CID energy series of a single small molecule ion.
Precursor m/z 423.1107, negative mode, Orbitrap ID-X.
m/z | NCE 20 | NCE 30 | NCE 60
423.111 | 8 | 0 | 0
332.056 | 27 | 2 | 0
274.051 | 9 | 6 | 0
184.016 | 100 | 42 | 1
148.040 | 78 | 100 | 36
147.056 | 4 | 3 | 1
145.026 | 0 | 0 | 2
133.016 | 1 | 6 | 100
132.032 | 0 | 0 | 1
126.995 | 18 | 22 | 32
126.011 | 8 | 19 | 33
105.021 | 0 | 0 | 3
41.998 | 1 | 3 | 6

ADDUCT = [M-H]-
FRAGMENTS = 332.056 C16H13ClN2O4-, 184.016 C8H7ClNO2-, 148.040 C8H6NO2-
FORMULA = C23H21ClN2O4
SMILES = COc1cccc(C=NNC(=O)COc2ccc(Cl)cc2)c1OCc1ccccc1
